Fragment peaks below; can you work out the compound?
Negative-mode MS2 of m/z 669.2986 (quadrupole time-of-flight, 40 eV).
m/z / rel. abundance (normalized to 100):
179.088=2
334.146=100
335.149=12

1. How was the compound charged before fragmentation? [2M-H]-
2. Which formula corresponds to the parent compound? C18H22FNO4
3. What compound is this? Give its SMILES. O=C(O)C1CCN(C(=O)C2(c3cccc(F)c3)CCOCC2)CC1
